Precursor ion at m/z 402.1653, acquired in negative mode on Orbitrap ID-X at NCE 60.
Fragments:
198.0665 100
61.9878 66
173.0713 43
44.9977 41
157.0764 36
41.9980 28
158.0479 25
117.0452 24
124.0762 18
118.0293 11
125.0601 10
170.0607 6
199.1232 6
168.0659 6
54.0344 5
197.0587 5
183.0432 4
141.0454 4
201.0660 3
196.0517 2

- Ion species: [M+HCOO]-
- What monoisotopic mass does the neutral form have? 357.1689
- Composition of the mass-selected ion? C20H24N3O6-
- Which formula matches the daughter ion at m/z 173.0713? C10H9N2O-
- what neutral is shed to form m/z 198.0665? C9H16O5
- Formula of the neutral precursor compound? C19H23N3O4
- how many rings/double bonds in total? 10
- SMILES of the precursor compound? Cn1cc(C(=O)NC2CCC(C(=O)O)CC2)c(-c2ccccc2OC)n1
